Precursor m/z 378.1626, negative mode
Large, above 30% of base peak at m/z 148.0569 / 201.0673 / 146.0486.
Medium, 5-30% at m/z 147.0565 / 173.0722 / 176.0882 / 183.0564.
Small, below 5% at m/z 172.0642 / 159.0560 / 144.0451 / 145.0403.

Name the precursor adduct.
[M-H]-
Neutral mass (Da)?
379.1696
Formula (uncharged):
C22H22FN3O2
Candidate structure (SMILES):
O=C(CCCc1ccc2[nH]c(=O)[nH]c2c1)N1CC2(CCC2)c2c(F)cccc21
Instrument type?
Orbitrap ID-X
Which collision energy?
60% (normalized)
